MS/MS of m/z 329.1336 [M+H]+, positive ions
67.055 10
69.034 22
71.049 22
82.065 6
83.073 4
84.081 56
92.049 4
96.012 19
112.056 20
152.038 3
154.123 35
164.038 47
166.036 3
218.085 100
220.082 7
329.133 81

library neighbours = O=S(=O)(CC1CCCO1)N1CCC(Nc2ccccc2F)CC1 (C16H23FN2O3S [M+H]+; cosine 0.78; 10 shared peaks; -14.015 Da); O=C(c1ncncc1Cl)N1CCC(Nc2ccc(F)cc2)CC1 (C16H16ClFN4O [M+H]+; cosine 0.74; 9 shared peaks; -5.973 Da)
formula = C15H21FN2O3S
diagnostic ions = 84.081 = tetrahydropyridinium (piperidine type)
smiles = O=S(=O)(C1CCOC1)N1CCC(Nc2ccccc2F)CC1
instrument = Bruker timsTOF Pro 2
collision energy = stepped 20/40/60 eV
ccs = 168.2
